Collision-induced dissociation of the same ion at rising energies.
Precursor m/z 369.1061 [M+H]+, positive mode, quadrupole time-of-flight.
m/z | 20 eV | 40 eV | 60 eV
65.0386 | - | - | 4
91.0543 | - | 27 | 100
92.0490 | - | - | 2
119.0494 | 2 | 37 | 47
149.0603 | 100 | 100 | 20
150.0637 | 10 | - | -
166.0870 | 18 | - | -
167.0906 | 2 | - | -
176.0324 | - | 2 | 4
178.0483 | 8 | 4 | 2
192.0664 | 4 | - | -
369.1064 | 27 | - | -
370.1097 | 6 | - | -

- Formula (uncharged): C17H15F3N2O4
- Compound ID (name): 3-[2-(1,3-dioxaindan-5-yl)ethyl]-1-[4-(trifluoromethoxy)phenyl]urea
- Annotated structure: O=C(NCCc1ccc2c(c1)OCO2)Nc1ccc(OC(F)(F)F)cc1
